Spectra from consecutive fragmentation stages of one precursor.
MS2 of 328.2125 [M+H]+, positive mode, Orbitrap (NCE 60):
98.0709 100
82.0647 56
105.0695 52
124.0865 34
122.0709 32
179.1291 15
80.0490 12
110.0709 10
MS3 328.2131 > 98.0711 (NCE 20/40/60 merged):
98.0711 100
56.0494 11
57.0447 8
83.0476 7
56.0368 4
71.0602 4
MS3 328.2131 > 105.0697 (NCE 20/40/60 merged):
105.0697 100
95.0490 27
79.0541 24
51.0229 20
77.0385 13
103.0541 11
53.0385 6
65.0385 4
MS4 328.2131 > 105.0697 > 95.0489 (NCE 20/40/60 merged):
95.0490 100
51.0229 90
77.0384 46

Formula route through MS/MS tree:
C18H26N5O+ -(C14H18N2O)-> C4H8N3+
C18H26N5O+ -(C10H17N5O)-> C8H9+
Chemical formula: C18H25N5O. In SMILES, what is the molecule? Cc1ccc(CNC(=O)CN2CCN(c3nccn3C)CC2)cc1.
